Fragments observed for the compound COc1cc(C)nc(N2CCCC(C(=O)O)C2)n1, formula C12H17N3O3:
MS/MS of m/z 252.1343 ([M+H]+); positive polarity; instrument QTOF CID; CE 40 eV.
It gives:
84.045(3.4) <C4H6NO+>, 95.061(7.3) <C5H7N2+>, 123.056(38.9) <C6H7N2O+>, 123.092(4.2), 141.067(24.0), 152.082(35.8) <C7H10N3O+>, 163.075(5.1), 164.082(11.6) <C8H10N3O+>, 166.098(32.2) <C8H12N3O+>, 174.103(3.5) <C10H12N3+>, 178.099(100.0) <C9H12N3O+>, 190.098(4.2) <C10H12N3O+>, 191.105(4.2), 206.130(82.2) <C11H16N3O+>, 216.114(9.0) <C12H14N3O+>, 234.125(9.9) <C12H16N3O2+>
